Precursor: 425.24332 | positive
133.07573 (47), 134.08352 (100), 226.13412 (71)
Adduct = [M+H]+
Candidate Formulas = C18H34F6N2S (+3.2 ppm), C26H28N6 (-3.5 ppm), C16H31F3N8S (+3.8 ppm), C18H37FN4O2S2 (+4.4 ppm); 40 CHNOPSFCl formulas within 5 ppm
Formula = C26H28N6
Fragments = 226.13412 C14H16N3+; 134.08352 C8H10N2+; 133.07573 C8H9N2+
Smiles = c1ccc(CN(CCN(Cc2ccccn2)Cc2ccccn2)Cc2ccccn2)nc1
Name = TPEN
Instrument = Orbitrap ID-X
Collision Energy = 30% (normalized)
